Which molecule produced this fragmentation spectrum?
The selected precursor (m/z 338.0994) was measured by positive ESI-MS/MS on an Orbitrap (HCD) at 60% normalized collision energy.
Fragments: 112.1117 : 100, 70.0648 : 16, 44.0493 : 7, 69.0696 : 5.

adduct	[M+H]+
formula	C15H19N3O2S2
smiles	C1CC(C)CCN1Cc1nnc(SCC(=O)c2cccs2)o1
